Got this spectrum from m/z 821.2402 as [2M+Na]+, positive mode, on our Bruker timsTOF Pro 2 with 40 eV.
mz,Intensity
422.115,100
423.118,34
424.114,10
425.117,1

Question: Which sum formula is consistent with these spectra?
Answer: C20H21N3O4S
